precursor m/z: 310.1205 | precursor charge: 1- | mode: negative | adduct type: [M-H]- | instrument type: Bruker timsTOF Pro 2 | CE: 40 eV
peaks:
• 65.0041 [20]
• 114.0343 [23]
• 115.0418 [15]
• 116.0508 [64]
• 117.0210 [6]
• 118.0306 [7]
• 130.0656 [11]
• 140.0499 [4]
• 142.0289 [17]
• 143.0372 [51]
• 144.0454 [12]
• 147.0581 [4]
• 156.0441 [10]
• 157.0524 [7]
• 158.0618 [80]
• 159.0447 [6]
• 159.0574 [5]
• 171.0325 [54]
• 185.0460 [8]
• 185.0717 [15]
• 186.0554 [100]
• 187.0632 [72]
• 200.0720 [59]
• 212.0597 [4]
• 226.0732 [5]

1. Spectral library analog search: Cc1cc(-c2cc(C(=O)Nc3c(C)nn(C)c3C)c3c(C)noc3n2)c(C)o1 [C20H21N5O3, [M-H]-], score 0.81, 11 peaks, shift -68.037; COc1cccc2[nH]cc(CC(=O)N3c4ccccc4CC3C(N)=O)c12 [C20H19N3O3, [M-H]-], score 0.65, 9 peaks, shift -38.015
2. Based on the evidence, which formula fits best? C17H17N3O3
3. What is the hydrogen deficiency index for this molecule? 11
4. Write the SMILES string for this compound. Cc1cc(-c2cc(C(=O)NC3CC3)c3c(C)noc3n2)c(C)o1
